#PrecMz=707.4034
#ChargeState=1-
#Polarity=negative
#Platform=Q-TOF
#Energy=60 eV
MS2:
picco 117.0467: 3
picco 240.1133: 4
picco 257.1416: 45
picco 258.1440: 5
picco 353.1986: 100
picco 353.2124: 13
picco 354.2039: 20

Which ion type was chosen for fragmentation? [2M-H]-
Neutral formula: C20H26N4O2
Formula, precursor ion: C40H51N8O4-
What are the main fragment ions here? 353.1986 C20H25N4O2-, 257.1416 C14H17N4O-, 240.1133 C14H14N3O-
How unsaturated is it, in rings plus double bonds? 10
Proposed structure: CC1(CC(=O)NC2CCCCC2NC(=O)c2cnc3cc[nH]c3c2)CC1
